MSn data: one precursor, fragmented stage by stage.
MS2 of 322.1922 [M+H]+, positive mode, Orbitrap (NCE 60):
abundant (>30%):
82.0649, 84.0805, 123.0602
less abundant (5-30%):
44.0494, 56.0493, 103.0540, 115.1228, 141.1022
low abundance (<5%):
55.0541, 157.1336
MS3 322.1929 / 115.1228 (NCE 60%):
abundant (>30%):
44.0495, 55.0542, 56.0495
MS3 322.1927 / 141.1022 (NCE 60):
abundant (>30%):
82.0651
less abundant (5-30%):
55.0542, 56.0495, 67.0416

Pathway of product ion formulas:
C17H25FN3O2+, minus C11H10FNO2 gives C6H15N2+
C17H25FN3O2+, minus C10H12FNO gives C7H13N2O+
FORMULA: C17H24FN3O2
SMILES: CC(=O)N1CCC(CN(C)C(=O)NCc2ccc(F)c(C)c2)C1
